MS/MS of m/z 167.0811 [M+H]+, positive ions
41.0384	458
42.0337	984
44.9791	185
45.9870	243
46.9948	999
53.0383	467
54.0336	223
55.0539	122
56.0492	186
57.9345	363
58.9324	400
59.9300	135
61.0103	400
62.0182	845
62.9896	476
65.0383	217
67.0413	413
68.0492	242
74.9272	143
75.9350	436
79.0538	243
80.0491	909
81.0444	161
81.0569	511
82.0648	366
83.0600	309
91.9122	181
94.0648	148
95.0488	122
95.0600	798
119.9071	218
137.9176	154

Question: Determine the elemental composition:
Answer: C8H10N2O2
Question: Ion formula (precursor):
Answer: C8H11N2O2+
Question: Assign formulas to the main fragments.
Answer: 95.0600 C5H7N2+; 83.0600 C4H7N2+; 81.0444 C4H5N2+; 41.0384 C3H5+
Question: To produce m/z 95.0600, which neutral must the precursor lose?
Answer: C3H4O2
Question: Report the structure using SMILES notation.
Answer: Cn1ncc(C(=O)O)c1C1CC1
Question: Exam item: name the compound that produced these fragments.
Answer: 5-cyclopropyl-1-methyl-1H-pyrazole-4-carboxylic acid
Question: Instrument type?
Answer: Orbitrap ID-X
Question: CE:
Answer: NCE 60%
